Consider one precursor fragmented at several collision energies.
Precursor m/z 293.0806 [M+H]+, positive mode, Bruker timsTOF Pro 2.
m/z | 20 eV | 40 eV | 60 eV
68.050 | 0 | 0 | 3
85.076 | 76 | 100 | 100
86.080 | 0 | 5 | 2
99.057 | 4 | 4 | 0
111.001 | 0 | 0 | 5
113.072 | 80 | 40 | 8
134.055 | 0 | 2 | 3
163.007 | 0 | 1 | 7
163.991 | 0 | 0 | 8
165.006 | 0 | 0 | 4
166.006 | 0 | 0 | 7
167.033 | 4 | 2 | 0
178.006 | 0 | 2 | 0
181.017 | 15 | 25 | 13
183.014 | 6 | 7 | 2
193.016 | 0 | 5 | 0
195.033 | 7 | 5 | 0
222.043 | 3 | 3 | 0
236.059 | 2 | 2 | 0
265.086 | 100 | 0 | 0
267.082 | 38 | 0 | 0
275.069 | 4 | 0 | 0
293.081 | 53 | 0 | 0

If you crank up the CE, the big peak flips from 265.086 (C12H14ClN4O+) to 85.076 (C4H9N2+).
Question: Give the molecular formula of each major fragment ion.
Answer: 265.086 C12H14ClN4O+; 181.017 C8H6ClN2O+; 113.072 C5H9N2O+; 85.076 C4H9N2+
Question: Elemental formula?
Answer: C13H13ClN4O2
Question: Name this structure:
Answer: 6-chloro-2-[(3-oxopiperazin-1-yl)methyl]-3,4-dihydroquinazolin-4-one
Question: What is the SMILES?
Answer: O=C1CN(Cc2nc3ccc(Cl)cc3c(=O)[nH]2)CCN1
